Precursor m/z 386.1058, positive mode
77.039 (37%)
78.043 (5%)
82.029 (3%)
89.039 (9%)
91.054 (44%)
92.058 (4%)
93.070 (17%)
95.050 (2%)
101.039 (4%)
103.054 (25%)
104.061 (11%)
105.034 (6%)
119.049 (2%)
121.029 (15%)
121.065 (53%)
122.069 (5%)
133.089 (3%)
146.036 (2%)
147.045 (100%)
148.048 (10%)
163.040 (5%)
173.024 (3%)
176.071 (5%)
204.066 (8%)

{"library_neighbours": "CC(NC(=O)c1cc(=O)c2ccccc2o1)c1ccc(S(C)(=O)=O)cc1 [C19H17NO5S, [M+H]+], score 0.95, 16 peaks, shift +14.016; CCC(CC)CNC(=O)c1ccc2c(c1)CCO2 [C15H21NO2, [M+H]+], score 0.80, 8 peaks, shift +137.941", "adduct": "[M+H]+", "formula": "C20H19NO5S", "smiles": "CC(c1ccc(S(C)(=O)=O)cc1)N(C)C(=O)c1cc(=O)c2ccccc2o1", "instrument": "Bruker timsTOF Pro 2", "collision_energy": "60 eV", "ccs": "178.0"}
